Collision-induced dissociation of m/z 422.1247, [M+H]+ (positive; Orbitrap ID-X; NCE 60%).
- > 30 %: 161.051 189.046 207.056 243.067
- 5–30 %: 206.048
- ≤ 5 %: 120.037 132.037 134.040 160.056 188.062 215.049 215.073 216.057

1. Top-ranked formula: C21H16FN5O4
2. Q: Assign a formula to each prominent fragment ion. 243.067 C12H8FN4O+
3. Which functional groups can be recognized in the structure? amide, benzene ring, pyrazole, aryl fluoride
4. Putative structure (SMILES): O=C(Cn1ncn2nc(-c3ccc(F)cc3)cc2c1=O)Nc1ccc2c(c1)OCCO2
